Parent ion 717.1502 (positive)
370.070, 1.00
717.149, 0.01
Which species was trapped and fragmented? [2M+Na]+. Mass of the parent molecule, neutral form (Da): 347.0803. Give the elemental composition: C15H16F3NO3S. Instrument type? Bruker timsTOF Pro 2. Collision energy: 20 eV. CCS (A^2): 245.9.
